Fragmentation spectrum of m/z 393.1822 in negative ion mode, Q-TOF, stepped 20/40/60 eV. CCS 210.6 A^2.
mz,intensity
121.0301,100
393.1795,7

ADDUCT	[M-H]-
PRECURSOR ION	C23H25N2O4-
FORMULA	C23H26N2O4
SMILES	Cc1cc(C)c(N2CC(C(=O)N3CCOc4cc(O)ccc4C3)CC2=O)c(C)c1
